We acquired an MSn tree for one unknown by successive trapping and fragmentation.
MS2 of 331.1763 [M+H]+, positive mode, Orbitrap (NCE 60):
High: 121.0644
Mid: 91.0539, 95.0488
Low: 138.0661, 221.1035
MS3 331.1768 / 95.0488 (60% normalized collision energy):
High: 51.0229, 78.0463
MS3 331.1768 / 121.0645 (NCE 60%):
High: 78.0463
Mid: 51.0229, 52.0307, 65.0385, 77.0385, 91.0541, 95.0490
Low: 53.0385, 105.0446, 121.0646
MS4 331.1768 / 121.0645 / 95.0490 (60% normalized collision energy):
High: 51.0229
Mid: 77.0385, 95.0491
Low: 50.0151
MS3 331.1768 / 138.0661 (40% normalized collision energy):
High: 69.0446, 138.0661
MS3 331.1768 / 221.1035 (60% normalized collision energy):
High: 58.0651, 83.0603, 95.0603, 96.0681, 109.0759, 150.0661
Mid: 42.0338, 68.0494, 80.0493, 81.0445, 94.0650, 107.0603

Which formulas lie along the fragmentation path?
C17H23N4O3+, minus C11H16N4O2 gives C6H7O+
C17H23N4O3+, minus C9H14N4O2 gives C8H9O+, minus C2H2 gives C6H7O+
C17H23N4O3+, minus C7H10O gives C10H13N4O2+
FORMULA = C17H22N4O3
SMILES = COc1ccc(Cn2ccc(NC(=O)N3CCOC(C)C3)n2)cc1
